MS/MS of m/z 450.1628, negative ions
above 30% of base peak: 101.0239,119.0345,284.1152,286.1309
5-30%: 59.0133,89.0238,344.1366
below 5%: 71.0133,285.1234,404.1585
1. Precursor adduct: [M+HCOO]-
2. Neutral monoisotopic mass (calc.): 405.1648
3. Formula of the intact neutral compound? C18H23N5O6
4. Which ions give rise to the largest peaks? 286.1309 C14H16N5O2-, 284.1152 C14H14N5O2-, 119.0345 C4H7O4-, 101.0239 C4H5O3-, 59.0133 C2H3O2-
5. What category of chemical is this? Pteridines and derivatives
6. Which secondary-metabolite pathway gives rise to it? Alkaloids / Pseudoalkaloids / pteridine alkaloids
7. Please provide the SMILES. Cc1cc2nc3c(=O)[nH]c(=O)nc-3n(CC(O)C(O)C(O)CO)c2cc1N(C)C
8. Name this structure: Roseoflavin
9. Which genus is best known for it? Streptomyces
10. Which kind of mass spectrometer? Orbitrap ID-X
11. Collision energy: 15% (normalized)
